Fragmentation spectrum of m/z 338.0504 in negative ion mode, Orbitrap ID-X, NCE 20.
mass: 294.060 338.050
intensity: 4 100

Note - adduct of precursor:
[M-H]-
Formula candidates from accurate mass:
C15H14FNO5S (0.0 ppm), C13H8F3N5O3 (-0.7 ppm), C8H20ClFN3O4PS (-2.3 ppm), C10H14F5NO4S (+3.9 ppm); 48 CHNOPSFCl formulas within 5 ppm
Neutral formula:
C15H14FNO5S
Assign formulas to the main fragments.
294.060 C14H13FNO3S-
Inferred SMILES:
COc1cc(NS(=O)(=O)c2cc(F)ccc2C)ccc1C(=O)O
